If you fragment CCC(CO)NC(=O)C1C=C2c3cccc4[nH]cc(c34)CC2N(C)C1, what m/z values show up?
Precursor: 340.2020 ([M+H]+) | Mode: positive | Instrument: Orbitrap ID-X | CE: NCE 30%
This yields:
44.049:5 72.081:5 90.091:5 126.091:3 144.102:3 180.081:13 182.097:2 192.081:4 194.097:4 197.108:21 208.076:100 223.124:80 224.095:3 225.103:9 251.118:5 269.129:4 279.150:6 297.161:32 340.203:21
